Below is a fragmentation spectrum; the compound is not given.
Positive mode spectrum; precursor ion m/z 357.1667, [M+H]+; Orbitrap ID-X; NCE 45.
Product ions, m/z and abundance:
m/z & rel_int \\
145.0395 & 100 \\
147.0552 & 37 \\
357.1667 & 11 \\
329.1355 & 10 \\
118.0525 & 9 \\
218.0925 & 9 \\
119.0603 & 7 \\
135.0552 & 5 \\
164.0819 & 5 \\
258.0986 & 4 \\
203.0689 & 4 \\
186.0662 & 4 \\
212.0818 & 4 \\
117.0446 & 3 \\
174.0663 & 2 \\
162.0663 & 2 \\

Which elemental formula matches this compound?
C17H20N6O3
Groups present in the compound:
amide, methoxy, pyridine, pyrrolidine, imidazole
Top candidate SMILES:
CCn1c(C2CC(OC)CN2C(=O)c2ccc3nccn3c2)n[nH]c1=O
